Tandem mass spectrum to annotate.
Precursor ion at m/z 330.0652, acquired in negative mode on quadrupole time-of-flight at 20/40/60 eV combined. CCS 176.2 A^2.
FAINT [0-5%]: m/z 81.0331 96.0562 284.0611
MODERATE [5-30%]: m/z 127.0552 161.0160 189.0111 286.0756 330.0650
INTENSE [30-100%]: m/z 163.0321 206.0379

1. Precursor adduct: [M-H]-
2. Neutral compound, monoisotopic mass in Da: 331.0724
3. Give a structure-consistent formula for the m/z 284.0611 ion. C15H11ClN3O-
4. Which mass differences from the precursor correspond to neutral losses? CO2 (carbon dioxide) to 286.0756; CH2O2 (formic acid (or H2O + CO)) to 284.0611
5. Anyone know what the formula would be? C16H14ClN3O3
6. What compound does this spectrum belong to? 2-(3-{5-chloro-1H,1aH,6H,6aH-cyclopropa[a]indene-1-amido}-1H-pyrazol-1-yl)acetic acid
7. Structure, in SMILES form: c1ccc2c(c1Cl)CC1C(C(=O)Nc3ccn(CC(=O)O)n3)C21
